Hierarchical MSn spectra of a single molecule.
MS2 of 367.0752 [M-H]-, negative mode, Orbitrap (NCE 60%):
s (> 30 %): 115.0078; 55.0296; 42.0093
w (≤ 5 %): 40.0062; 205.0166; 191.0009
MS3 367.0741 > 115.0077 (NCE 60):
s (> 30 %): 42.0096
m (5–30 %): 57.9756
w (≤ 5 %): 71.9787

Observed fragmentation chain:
C14H16ClN6O2S- -(C12H13ClN2O2)-> C2H3N4S-
{"formula": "C14H17ClN6O2S", "smiles": "Cn1nnnc1SCC(=O)Nc1cc(Cl)ccc1N1CCOCC1"}
